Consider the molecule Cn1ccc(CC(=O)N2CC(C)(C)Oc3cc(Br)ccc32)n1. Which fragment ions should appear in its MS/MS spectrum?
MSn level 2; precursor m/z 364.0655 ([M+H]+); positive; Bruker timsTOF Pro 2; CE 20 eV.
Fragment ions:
"364.0662","100" C16H19BrN3O2+; "95.0610","88" C5H7N2+; "123.0560","49" C6H7N2O+; "242.0187","13" C10H13BrNO+; "346.0558","11" C16H17BrN3O+
Collision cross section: 180.2
